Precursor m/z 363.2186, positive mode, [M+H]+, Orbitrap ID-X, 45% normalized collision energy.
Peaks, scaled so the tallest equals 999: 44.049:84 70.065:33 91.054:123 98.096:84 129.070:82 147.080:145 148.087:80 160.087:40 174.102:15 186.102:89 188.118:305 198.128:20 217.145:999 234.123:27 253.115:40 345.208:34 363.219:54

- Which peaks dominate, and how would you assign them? 217.145 C12H17N4+, 188.118 C11H14N3+, 186.102 C11H12N3+, 147.080 C10H11O+, 91.054 C7H7+
- What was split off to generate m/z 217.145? C10H10O
- Proposed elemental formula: C22H26N4O
- How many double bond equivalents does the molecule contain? 12
- Which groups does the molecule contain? amide; benzene ring; pyridine; pyrrolidine; imidazole
- Title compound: 1-(3-{3-ETHYL-3H-IMIDAZO[4,5-B]PYRIDIN-2-YL}PYRROLIDIN-1-YL)-4-PHENYLBUTAN-1-ONE
- Inferred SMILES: CCn1c(C2CCN(C(=O)CCCc3ccccc3)C2)nc2cccnc21
